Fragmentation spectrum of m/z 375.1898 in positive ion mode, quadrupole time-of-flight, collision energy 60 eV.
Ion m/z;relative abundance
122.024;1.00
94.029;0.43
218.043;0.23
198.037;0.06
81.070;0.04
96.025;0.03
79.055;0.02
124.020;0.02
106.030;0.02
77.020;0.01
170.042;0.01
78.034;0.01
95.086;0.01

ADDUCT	[M+H]+
FRAGMENTS	218.043 C9H7F3NO2+; 122.024 C6H4NO2+; 81.070 C6H9+
FORMULA	C18H25F3N2O3
RDBE	6
GROUPS	amide; alcohol; pyridine; trifluoromethyl
SMILES	CC(Oc1ncccc1C(=O)NCC1(CCO)CCCCC1)C(F)(F)F
NAME	N-{[1-(2-hydroxyethyl)cyclohexyl]methyl}-2-[(1,1,1-trifluoropropan-2-yl)oxy]pyridine-3-carboxamide
